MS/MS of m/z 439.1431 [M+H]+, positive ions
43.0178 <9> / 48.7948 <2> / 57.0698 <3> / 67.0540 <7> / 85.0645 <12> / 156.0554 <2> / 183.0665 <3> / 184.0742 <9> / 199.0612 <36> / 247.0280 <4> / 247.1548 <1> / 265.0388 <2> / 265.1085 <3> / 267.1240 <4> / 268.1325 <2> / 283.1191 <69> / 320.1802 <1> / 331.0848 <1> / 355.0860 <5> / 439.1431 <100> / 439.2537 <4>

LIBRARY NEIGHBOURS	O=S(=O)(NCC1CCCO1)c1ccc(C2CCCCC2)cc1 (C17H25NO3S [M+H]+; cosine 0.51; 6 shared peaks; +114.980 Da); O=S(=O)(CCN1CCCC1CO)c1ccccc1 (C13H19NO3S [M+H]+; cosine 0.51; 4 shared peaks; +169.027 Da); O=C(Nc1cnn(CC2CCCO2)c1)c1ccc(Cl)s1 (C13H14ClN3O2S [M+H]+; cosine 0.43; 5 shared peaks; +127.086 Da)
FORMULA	C22H22N4O4S
SMILES	COc1ccc(S(=O)(=O)c2c(N)n(CC3CCCO3)c3nc4ccccc4nc23)cc1
INSTRUMENT	Orbitrap ID-X
COLLISION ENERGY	NCE 20/45/60 merged
